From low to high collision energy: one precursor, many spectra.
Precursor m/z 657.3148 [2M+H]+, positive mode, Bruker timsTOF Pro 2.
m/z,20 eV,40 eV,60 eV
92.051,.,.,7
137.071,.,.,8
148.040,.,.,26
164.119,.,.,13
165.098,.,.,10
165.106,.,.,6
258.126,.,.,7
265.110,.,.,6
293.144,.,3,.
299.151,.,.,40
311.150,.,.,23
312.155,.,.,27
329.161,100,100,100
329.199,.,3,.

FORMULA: C17H20N4O3
SMILES: C(N)(=O)c1cccc(C(=O)NC2CCOC2c2nccn2CC)c1
